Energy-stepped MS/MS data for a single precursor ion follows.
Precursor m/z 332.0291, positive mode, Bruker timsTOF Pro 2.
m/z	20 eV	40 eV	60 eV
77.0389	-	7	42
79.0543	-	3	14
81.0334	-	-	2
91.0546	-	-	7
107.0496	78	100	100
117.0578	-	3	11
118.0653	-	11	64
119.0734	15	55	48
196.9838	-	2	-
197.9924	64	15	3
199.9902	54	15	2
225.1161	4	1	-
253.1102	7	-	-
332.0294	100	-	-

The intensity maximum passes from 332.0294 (C16H15BrNO2+) at low energy to 107.0496 (C7H7O+) at high energy.
ADDUCT	[M+H]+
FRAGMENTS	197.9924 C8H9BrN+; 119.0734 C8H9N+; 118.0653 C8H8N+; 117.0578 C8H7N+; 107.0496 C7H7O+; 79.0543 C6H7+; 77.0389 C6H5+
FORMULA	C16H14BrNO2
SMILES	O=C(Cc1cccc(O)c1)N1CCc2cc(Br)ccc21
